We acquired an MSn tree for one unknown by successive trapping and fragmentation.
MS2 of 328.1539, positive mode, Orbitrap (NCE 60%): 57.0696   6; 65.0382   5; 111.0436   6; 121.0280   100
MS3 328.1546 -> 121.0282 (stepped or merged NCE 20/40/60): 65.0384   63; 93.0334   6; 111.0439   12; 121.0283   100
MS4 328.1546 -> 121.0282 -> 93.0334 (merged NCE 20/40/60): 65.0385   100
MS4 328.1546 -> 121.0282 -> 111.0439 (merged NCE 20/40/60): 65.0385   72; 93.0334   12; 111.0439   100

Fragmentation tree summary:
C19H22NO4+ -(C12H17NO2)-> C7H5O2+ -(CO)-> C6H5O+
1. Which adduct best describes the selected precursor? [M+H]+
2. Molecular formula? C19H21NO4
3. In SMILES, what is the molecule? COC(=O)c1ccccc1NC(=O)c1ccc(OCC(C)C)cc1
